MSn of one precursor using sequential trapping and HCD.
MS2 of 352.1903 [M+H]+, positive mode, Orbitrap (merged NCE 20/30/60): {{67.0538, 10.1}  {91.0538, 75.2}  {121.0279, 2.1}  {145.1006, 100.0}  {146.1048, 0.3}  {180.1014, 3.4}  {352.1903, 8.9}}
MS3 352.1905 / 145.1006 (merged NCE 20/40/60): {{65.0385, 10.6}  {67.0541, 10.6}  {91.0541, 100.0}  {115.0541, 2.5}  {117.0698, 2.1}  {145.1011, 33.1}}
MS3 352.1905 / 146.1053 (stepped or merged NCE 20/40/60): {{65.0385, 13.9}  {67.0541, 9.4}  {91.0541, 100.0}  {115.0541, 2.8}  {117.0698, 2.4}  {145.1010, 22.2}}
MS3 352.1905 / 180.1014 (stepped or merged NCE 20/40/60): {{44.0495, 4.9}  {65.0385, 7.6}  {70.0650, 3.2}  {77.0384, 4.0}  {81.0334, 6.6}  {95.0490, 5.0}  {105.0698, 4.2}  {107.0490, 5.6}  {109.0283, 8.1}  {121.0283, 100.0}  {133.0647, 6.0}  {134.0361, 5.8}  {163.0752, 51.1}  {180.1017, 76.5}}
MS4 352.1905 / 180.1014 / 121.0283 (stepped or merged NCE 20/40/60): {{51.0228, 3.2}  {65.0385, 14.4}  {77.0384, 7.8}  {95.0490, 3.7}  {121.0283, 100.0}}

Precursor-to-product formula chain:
C22H26NO3+, minus C11H13NO3 gives C11H13+
C22H26NO3+, minus C12H12O gives C10H14NO2+, minus C3H9N gives C7H5O2+
Question: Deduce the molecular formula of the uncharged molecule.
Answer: C22H25NO3
Question: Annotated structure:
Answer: CC(NC(=O)C1(c2ccccc2)CCCC1)C1COc2ccccc2O1
